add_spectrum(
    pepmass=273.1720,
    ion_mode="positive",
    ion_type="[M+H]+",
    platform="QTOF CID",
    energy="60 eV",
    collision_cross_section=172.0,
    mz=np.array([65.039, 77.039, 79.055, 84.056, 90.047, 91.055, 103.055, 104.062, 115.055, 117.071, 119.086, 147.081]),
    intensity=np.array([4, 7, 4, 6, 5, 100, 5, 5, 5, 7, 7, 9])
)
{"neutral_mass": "272.1637", "precursor_ion": "C15H21N4O+", "diagnostic_ions": "91.055 = benzyl/tropylium; 77.039 = phenyl", "formula": "C15H20N4O", "groups": "amide; benzene ring", "smiles": "CCCc1ccc(C(=O)NC(C)c2nncn2C)cc1"}
